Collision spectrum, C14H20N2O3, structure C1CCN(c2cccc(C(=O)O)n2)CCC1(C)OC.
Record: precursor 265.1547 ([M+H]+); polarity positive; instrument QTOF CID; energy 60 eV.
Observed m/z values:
78.0350 58 C5H4N+
91.0553 40 C7H7+
93.0458 36 C5H5N2+
105.0456 58 C6H5N2+
106.0660 33 C7H8N+
117.0585 48 C8H7N+
118.0658 48 C8H8N+
119.0613 37 C7H7N2+
130.0660 39 C9H8N+
131.0691 56
132.0817 64 C9H10N+
144.0812 35 C10H10N+
146.0966 44 C10H12N+
157.0769 37 C10H9N2+
171.0924 100 C11H11N2+
